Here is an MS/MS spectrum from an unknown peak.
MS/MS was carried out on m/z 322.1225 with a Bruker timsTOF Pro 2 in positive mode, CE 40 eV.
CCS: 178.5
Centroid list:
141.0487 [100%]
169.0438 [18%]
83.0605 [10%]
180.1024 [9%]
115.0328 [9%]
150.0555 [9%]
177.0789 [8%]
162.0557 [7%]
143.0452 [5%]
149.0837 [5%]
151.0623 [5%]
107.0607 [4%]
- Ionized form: [M+H]+
- Precursor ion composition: C15H20N3O3S+
- Which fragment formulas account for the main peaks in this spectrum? 169.0438 C7H9N2OS+, 141.0487 C6H9N2S+, 83.0605 C4H7N2+
- Note: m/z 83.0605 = C4H7N2+
- What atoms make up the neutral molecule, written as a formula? C15H19N3O3S
- Which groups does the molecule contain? amide, methoxy, thioether, benzene ring, imidazole
- Enter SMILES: COc1ccc(OC)c(NC(=O)C(C)Sc2nccn2C)c1
